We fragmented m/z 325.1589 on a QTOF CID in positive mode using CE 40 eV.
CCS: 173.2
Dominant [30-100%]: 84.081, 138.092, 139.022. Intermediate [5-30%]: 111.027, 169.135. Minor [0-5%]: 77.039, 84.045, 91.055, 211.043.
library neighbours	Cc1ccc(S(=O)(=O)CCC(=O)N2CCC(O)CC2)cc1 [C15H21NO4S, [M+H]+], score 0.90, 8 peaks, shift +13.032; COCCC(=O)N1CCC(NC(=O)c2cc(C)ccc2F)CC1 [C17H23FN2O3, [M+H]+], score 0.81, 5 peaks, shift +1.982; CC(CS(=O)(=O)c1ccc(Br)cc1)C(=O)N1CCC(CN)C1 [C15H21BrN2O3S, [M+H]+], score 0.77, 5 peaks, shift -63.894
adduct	[M+H]+
neutral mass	324.1508
candidate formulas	C13H22F6O2 (-2.4 ppm), C16H24N2O3S (+2.7 ppm), C12H23F2N4O2P (-3.2 ppm), C9H18F6N6 (+5.9 ppm), C18H22F2O3 (-6.4 ppm); 39 CHNOPSFCl formulas within 10 ppm
formula	C16H24N2O3S
smiles	CNC1CCCN(C(=O)CCS(=O)(=O)c2ccc(C)cc2)C1
name	1-[3-(methylamino)piperidin-1-yl]-3-(4-methylbenzenesulfonyl)propan-1-one
